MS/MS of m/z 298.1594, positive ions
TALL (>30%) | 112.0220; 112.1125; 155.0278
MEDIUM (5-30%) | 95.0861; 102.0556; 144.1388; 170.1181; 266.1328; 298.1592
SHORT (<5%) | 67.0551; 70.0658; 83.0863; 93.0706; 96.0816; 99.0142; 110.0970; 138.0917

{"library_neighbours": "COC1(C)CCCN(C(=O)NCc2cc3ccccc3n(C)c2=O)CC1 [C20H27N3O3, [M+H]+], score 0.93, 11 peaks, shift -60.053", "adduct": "[M+H]+", "neutral_mass": "297.1511", "formula": "C14H23N3O2S", "fragments": "155.0278 C6H7N2OS+, 112.1125 C7H14N+, 112.0220 C5H6NS+", "smiles": "COC1(C)CCCN(C(=O)NCCc2nccs2)CC1", "instrument": "Bruker timsTOF Pro 2", "collision_energy": "stepped 20/40/60 eV", "ccs": "169.7"}
